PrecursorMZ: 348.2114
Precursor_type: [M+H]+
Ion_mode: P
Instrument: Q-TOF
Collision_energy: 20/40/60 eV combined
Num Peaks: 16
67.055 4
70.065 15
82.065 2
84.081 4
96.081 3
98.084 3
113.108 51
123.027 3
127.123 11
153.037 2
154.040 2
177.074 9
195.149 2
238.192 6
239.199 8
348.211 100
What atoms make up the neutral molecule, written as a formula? C19H29N3OS
Structure, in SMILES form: C(=O)(NCC1CN(C)CCN1C)C1(Sc2ccccc2)CCCC1
Compound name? N-[(1,4-dimethylpiperazin-2-yl)methyl]-1-(phenylsulfanyl)cyclopentane-1-carboxamide
